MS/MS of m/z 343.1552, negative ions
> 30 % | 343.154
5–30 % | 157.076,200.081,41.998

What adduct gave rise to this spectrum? [M-H]-
MolecularFormula: C21H20N4O
Formula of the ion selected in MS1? C21H19N4O-
Major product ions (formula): 200.081 C11H10N3O-; 157.076 C10H9N2-; 41.998 CNO-
Marker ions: 41.998 = cyanate
Structure, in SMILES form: Cc1cnn(-c2ccccc2)c1C(=O)NCCc1c[nH]c2ccccc12
Instrument: Orbitrap ID-X
Energy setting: NCE 20
